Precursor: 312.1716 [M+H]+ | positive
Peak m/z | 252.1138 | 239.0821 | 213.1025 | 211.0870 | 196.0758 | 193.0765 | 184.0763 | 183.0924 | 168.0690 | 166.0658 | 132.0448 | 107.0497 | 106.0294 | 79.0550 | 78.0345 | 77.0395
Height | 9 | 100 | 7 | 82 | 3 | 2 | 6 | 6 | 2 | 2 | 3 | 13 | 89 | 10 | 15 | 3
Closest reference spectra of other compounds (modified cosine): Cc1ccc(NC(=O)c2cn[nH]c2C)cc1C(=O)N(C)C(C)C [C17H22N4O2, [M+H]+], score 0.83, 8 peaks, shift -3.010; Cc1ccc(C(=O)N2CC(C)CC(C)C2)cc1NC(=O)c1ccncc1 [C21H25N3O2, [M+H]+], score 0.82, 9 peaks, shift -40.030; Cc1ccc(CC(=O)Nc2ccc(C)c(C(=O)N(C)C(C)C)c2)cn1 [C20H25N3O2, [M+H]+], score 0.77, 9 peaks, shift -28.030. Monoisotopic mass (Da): 311.1634. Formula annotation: C18H21N3O2. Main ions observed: 239.0821 C14H11N2O2+; 211.0870 C13H11N2O+; 106.0294 C6H4NO+. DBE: 10. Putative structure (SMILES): Cc1ccc(NC(=O)c2cccnc2)cc1C(=O)N(C)C(C)C. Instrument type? Bruker timsTOF Pro 2. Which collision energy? 40 eV. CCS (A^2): 178.4.
